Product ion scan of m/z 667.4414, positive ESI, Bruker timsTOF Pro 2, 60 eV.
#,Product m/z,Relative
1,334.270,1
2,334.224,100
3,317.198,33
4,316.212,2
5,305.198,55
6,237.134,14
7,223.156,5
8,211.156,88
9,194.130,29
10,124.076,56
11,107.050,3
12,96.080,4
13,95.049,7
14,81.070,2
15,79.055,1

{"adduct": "[2M+H]+", "formula": "C17H27N5O2", "groups": "amide, secondary amine", "smiles": "Cn1c(CC2CCCCC2NC(=O)C=C2CCNCC2)n[nH]c1=O"}
